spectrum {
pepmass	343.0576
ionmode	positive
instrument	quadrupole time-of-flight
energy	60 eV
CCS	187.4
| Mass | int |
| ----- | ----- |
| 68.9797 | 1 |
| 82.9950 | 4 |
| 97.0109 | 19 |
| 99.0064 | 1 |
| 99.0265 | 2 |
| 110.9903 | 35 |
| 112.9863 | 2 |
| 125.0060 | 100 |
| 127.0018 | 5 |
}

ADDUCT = [M+H]+
CANDIDATE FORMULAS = C25H10S (0.0 ppm), C17H14N2O2S2 (+1.9 ppm), C11H19ClN2O4S2 (+8.3 ppm), C7H15ClF3N4O4P (+9.3 ppm), C14H15F5S2 (-9.4 ppm); 126 CHNOPSFCl formulas within 10 ppm
FORMULA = C17H14N2O2S2
FRAGMENTS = 125.0060 C6H5OS+; 110.9903 C5H3OS+; 97.0109 C5H5S+; 82.9950 C4H3S+
GROUPS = amide, benzene ring, thiophene
SMILES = Cc1ccsc1C(=O)Nc1ccc(NC(=O)c2cccs2)cc1
